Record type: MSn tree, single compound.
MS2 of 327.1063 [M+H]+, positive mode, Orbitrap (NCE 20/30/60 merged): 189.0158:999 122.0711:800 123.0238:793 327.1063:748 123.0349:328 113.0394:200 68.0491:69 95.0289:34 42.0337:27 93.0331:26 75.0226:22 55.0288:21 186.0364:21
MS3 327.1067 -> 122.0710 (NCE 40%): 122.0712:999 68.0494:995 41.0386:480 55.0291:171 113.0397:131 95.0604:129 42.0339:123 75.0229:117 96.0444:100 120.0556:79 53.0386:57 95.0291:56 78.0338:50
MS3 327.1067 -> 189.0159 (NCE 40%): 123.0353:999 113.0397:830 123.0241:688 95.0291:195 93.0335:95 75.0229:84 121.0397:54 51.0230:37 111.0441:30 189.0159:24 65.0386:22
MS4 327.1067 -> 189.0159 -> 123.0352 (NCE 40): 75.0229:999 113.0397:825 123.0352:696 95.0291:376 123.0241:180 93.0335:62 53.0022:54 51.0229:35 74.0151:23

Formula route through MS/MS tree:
C14H14F3N4O2+ -(C8H6F3NO2)-> C6H8N3+
C14H14F3N4O2+ -(C6H10N4)-> C8H4F3O2+
- Best-fit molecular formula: C14H13F3N4O2
- Suggested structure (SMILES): O=C(NC1CCCn2ncnc21)c1ccccc1OC(F)(F)F
